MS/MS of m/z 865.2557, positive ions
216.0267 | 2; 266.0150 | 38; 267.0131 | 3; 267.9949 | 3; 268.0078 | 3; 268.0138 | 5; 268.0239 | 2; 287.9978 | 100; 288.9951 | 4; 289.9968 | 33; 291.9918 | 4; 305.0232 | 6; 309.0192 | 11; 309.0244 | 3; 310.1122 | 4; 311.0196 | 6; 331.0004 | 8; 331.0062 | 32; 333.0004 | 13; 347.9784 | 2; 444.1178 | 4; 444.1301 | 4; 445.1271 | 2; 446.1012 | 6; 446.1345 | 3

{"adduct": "[2M+Na]+", "formula": "C19H24ClN5O2S", "precursor_ion": "C38H48Cl2N10NaO4S2+", "fragments": "310.1122 C16H16N5S+, 266.0150 C11H9ClN3OS+", "smiles": "CC1CCCCC1NC(=O)NC(=O)CSc1nnc(-c2ccccc2Cl)n1C", "name": "3-(2-{[5-(2-chlorophenyl)-4-methyl-4H-1,2,4-triazol-3-yl]sulfanyl}acetyl)-1-(2-methylcyclohexyl)urea", "instrument": "Bruker timsTOF Pro 2", "collision_energy": "60 eV", "ccs": "284.5"}
